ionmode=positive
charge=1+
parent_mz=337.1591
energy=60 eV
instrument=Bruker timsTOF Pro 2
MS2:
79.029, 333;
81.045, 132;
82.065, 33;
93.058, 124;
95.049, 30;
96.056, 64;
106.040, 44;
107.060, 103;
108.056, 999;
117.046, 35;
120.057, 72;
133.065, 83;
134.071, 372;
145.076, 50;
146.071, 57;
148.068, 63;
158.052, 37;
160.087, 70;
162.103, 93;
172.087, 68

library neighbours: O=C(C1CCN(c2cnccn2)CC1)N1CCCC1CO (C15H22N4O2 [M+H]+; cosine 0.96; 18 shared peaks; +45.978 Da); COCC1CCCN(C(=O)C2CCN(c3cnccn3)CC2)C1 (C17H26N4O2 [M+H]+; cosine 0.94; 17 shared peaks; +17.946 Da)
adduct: [M+H]+
candidate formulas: C15H29O4PS (-1.8 ppm), C15H18F2N6O (+2.4 ppm), C13H23F2N4O2P (-2.5 ppm), C10H21FN8O2S (+7.7 ppm); 49 CHNOPSFCl formulas within 10 ppm
formula: C15H18F2N6O
fragments: 134.071 C7H8N3+, 108.056 C5H6N3+, 107.060 C6H7N2+, 81.045 C4H5N2+, 79.029 C4H3N2+
rdbe: 9
name: N-[1-(2,2-difluoroethyl)-1H-pyrazol-3-yl]-1-(pyrazin-2-yl)piperidine-4-carboxamide
smiles: O=C(Nc1ccn(CC(F)F)n1)C1CCN(c2cnccn2)CC1
